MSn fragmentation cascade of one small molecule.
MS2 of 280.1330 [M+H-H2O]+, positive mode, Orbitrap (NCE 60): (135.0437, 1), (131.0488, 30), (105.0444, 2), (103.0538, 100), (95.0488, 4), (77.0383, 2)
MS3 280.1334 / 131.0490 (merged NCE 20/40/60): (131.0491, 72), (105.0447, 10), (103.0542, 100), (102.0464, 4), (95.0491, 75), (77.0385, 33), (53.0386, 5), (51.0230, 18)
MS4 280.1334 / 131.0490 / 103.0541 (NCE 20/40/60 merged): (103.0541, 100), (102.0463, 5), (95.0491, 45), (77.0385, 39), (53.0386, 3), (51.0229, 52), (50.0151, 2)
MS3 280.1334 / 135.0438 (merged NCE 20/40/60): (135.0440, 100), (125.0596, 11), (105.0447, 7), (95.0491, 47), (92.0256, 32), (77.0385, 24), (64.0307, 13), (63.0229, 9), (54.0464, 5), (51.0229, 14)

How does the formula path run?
C18H18NO2+, minus C9H11NO gives C9H7O+, minus CO gives C8H7+
C18H18NO2+, minus C10H11N gives C8H7O2+
formula: C18H19NO3
class: Phenylpropanoids and polyketides > Cinnamic acids and derivatives > Cinnamic acid amides
name: (-)-aegeline
smiles: COc1ccc(C(O)CNC(=O)C=Cc2ccccc2)cc1
